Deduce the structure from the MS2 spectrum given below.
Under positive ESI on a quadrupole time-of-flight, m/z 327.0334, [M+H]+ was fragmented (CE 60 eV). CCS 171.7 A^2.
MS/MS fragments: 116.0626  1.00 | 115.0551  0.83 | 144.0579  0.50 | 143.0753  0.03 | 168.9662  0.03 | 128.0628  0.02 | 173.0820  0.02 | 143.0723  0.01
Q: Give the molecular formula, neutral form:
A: C13H15BrN2O3
Q: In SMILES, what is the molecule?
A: O=C(NCCOC(N)=O)C1CC1c1cccc(Br)c1
